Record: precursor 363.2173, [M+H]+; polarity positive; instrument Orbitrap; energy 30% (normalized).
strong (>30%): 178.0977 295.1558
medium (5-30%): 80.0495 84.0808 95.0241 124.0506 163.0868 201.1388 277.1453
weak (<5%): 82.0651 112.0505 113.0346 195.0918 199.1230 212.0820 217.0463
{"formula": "C22H26N4O", "smiles": "O=C(c1ccnn1C1CCCC1)N1CCC(c2c[nH]c3ccccc23)CC1"}
